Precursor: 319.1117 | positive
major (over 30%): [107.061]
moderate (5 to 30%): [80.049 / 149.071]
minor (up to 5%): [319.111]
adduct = [M+H]+
candidate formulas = C9H24ClN4O2PS (-0.6 ppm), C16H18N2O3S (+1.9 ppm), C14H20F2N2S2 (+2.6 ppm), C18H19ClO3 (+6.8 ppm), C9H15FN8O2S (+6.8 ppm); 64 CHNOPSFCl formulas within 10 ppm
formula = C16H18N2O3S
precursor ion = C16H19N2O3S+
fragments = 149.071 C8H9N2O+; 107.061 C6H7N2+
smiles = c1(S(=O)(=O)Nc2ccc(NC(C)=O)cc2)ccc(C)cc1C
name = N-[4-(2,4-dimethylbenzenesulfonamido)phenyl]acetamide
instrument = Bruker timsTOF Pro 2
collision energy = 20/40/60 eV combined
ccs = 182.7
